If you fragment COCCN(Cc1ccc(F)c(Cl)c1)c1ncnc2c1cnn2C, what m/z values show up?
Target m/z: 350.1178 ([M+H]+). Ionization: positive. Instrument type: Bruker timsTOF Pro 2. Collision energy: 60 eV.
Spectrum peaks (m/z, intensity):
big peaks (above 30% of base peak): 143.0068 [C7H5ClF+]. mid-size peaks (5-30%): 107.0299 [C7H4F+]; 108.0376 [C7H5F+]; 116.9911. small peaks (below 5%): 83.0302; 174.0783.
